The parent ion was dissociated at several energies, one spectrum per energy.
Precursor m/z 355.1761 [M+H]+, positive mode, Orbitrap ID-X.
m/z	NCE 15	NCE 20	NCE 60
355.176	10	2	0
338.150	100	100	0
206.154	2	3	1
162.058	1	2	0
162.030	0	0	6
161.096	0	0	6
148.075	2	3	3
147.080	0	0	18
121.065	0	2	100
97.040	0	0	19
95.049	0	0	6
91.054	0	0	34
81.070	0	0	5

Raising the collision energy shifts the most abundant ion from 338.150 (C19H20N3O3+) to 121.065 (C8H9O+).
Write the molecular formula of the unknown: C19H22N4O3. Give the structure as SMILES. COc1cccc(CC2CCN(C(=O)c3nccnc3C(N)=O)CC2)c1.
